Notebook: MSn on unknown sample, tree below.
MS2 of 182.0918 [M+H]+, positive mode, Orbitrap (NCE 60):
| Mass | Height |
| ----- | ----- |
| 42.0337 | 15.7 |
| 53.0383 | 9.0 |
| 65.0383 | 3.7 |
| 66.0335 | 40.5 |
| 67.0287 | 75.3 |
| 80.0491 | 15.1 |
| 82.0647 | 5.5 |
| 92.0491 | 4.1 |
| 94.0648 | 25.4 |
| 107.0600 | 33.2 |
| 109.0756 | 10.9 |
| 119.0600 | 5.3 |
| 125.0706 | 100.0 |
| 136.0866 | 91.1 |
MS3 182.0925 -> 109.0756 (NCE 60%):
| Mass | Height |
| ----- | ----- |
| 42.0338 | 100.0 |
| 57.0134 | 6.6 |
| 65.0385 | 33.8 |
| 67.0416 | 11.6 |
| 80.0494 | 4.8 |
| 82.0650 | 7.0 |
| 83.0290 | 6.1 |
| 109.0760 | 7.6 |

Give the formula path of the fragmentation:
C8H12N3O2+ -(C2H3NO2)-> C6H9N2+
1. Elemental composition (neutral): C8H11N3O2
2. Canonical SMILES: c1(C)cc(C)nc(NCC(=O)O)n1
